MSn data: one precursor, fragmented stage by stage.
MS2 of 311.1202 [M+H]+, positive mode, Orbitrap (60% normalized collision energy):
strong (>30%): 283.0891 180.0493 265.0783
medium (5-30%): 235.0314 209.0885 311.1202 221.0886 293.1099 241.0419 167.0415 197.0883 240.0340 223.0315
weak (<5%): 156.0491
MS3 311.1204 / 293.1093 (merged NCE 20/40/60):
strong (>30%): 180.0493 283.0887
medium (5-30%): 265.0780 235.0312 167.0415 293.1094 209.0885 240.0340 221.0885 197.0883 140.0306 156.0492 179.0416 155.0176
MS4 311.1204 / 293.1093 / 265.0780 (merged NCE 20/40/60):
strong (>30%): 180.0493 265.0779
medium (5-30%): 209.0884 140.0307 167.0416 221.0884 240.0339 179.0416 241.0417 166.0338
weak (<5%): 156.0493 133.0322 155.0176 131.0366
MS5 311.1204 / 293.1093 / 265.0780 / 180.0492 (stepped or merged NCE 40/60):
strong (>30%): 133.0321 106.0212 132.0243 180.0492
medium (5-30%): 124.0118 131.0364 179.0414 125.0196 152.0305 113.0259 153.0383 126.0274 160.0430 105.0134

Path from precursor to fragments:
C15H17F2N2O3+, minus H2O gives C15H15F2N2O2+, minus C2H4 gives C13H11F2N2O2+
{"formula": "C15H16F2N2O3", "smiles": "CCCNc1c(F)cc2c(=O)c(C(=O)O)cn(CC)c2c1F"}
